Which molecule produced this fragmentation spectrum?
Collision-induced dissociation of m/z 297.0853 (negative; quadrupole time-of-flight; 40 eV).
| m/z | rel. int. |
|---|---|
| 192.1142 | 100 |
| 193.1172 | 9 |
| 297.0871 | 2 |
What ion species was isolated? [M-H]-
Uncharged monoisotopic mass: 298.0922
Top-ranked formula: C12H18N4OS2
2D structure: CSc1nsc(NC(=O)N2CCC3CCCCC32)n1
